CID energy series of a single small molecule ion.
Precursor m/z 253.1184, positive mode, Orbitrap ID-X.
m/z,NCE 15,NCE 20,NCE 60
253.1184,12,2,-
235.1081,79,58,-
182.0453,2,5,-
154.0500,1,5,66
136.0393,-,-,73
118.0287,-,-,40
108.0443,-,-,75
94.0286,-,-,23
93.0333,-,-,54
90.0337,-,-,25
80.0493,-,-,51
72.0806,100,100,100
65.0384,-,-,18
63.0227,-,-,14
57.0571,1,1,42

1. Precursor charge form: [M+H]+
2. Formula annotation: C12H16N2O4
3. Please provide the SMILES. Cc1nc(C(=O)N(C)CC(C)O)ccc1C(=O)O
